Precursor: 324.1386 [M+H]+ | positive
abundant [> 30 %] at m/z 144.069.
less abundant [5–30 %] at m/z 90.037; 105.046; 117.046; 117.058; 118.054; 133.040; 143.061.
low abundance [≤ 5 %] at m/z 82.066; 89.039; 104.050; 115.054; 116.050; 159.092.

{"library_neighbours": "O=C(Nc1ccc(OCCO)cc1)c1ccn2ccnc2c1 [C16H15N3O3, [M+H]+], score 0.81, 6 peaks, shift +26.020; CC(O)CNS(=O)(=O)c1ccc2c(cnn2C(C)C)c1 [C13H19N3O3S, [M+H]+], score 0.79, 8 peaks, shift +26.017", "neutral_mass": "323.1304", "candidate_formulas": "C9H20F3N3O6 (+2.8 ppm), C15H21N3O3S (+3.0 ppm), C14H24Cl2FN3 (-5.6 ppm), C16H14FN7 (+5.7 ppm), C17H19F2NO3 (-6.1 ppm); 42 CHNOPSFCl formulas within 10 ppm", "formula": "C15H21N3O3S", "fragments": "159.092 C10H11N2+; 144.069 C9H8N2+; 143.061 C9H7N2+; 118.054 C7H6N2+; 117.046 C7H5N2+; 90.037 C3H8NS+", "groups": "alcohol; sulfonamide; benzene ring; piperidine; pyrazole", "smiles": "CC(C)n1ncc2cc(S(=O)(=O)N3CCC(O)CC3)ccc21", "instrument": "Bruker timsTOF Pro 2", "collision_energy": "60 eV"}
